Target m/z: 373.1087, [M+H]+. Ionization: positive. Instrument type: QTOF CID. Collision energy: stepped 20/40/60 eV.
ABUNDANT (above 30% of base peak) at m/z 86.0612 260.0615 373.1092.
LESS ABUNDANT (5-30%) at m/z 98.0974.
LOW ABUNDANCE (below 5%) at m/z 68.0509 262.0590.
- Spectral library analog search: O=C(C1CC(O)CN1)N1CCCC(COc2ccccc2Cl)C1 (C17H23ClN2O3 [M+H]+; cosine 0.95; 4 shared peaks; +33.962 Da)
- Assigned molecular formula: C17H22Cl2N2O3
- Best-matching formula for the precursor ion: C17H23Cl2N2O3+
- Structure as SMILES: O=C(C1CC(O)CN1)N1CCC(COc2cc(Cl)cc(Cl)c2)CC1
